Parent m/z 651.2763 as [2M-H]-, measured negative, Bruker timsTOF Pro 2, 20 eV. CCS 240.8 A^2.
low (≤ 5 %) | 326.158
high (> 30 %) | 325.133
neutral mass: 326.1413
formula: C14H22N4O3S
fragments: 325.133 C14H21N4O3S-
